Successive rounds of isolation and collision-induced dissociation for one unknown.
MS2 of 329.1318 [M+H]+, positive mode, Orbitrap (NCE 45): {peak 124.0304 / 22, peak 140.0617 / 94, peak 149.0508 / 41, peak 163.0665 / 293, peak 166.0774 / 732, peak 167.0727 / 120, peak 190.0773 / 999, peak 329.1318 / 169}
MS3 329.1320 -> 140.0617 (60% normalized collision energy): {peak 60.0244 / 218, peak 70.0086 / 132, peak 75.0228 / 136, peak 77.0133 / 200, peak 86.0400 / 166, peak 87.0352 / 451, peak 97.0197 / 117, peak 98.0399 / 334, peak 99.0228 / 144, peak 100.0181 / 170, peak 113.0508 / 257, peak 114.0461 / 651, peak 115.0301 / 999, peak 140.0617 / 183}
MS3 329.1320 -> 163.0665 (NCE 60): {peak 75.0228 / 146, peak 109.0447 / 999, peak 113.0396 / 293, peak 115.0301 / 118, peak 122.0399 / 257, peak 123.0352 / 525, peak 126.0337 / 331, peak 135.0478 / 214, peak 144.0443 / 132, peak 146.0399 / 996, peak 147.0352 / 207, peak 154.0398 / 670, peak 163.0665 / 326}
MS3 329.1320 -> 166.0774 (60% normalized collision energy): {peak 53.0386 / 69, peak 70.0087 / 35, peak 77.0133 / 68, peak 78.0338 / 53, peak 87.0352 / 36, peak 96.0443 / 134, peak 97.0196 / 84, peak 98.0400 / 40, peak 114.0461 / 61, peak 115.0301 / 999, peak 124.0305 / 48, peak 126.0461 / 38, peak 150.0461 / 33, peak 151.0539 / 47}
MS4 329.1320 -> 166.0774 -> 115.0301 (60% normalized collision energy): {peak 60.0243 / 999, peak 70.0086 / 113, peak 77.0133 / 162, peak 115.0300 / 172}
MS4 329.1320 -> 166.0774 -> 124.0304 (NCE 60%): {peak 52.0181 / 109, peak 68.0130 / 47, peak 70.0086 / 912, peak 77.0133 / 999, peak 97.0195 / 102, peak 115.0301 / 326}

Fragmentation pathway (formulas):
C16H15F2N6+ -(C10H8FN3)-> C6H7FN3+
C16H15F2N6+ -(C8H6FN3)-> C8H9FN3+ -(C3H6)-> C5H3FN3+
Question: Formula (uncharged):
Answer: C16H14F2N6
Question: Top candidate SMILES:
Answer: Fc1cnc(N2CCN(c3ncnc4ccc(F)cc34)CC2)nc1
